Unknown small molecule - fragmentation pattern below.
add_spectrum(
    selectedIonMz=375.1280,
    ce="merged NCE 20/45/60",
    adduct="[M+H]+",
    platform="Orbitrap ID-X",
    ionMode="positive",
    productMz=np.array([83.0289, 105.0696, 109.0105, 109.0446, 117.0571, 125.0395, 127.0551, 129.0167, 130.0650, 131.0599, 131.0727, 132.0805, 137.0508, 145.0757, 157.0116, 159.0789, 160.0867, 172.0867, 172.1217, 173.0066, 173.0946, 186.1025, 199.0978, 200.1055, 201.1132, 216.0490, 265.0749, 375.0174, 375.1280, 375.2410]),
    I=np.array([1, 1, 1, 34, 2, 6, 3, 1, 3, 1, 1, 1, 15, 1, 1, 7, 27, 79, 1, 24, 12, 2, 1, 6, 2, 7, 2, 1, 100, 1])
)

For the [M+H]+ case the neutral comes to 375.1280 - 1.0073 = 374.1207 Da.
Entry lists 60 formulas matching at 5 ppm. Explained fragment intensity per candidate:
C13H20ClFN8S +0.8 ppm, 96%
C15H17F3N4O4 +1.4 ppm, 96%
C18H19FN4O2S -1.5 ppm, 100%
C16H13F3N8 -2.1 ppm, 95%
C11H16F2N10OS +2.6 ppm, 97%
Discriminating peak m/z 216.0490: C18H19FN4O2S explains as C9H11FNO2S+; C11H16F2N10OS has no candidate.
best_formula=C18H19FN4O2S ppm_error=-1.5 rdbe=11
Consistent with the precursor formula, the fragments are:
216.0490 C9H11FNO2S+, loss of C9H9N3
200.1055 C11H12N4+, loss of C7H8FO2S
173.0946 C10H11N3+, loss of C8H9FNO2S
173.0066 C7H6FO2S+, loss of C11H14N4
172.0867 C10H10N3+, loss of C8H10FNO2S
160.0867 C9H10N3+, loss of C9H10FNO2S
159.0789 C9H9N3+, loss of C9H11FNO2S
109.0446 C7H6F+, loss of C11H14N4O2S; fluorobenzyl
This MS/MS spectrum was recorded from Cc1cc(F)ccc1S(=O)(=O)NCCn1nc(-c2cccnc2)cc1C, which has the formula C18H19FN4O2S.
